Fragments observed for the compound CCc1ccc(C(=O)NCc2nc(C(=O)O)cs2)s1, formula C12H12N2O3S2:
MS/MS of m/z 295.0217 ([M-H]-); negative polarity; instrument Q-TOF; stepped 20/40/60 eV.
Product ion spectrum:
strong (>30%): 210.004 251.031
medium (5-30%): 71.990 111.002 112.009 178.033
weak (<5%): 111.026 179.031 217.045
Ion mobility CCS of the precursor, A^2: 191.0
